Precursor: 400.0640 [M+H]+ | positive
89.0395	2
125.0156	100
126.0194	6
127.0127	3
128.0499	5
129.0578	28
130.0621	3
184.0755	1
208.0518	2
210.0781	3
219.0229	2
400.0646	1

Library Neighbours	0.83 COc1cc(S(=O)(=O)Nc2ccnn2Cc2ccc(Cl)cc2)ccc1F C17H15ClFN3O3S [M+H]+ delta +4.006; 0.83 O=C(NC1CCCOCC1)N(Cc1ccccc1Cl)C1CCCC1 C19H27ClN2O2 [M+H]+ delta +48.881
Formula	C18H14ClN5O2S
Precursor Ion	C18H15ClN5O2S+
Smiles	O=S(=O)(Nc1ncn(Cc2ccc(Cl)cc2)n1)c1cnc2ccccc2c1
Instrument	Bruker timsTOF Pro 2
Collision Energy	40 eV
Ccs	183.1
